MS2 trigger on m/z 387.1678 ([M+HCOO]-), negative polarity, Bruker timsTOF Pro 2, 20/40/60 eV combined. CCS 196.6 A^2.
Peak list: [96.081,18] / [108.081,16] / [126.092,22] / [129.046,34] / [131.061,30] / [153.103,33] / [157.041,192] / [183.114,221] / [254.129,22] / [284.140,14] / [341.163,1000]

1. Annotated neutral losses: CH2O2 (formic acid from the adduct) to 341.163
2. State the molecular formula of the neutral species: C18H22N4O3
3. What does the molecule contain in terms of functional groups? amide, benzene ring, pyrrolidine, pyrazole
4. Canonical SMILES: CNC(=O)C12CCOCC1CN(C(=O)Cc1ccc3cn[nH]c3c1)C2
5. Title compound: (3aR,7aR)-2-[2-(1H-indazol-6-yl)acetyl]-N-methyl-octahydropyrano[3,4-c]pyrrole-7a-carboxamide
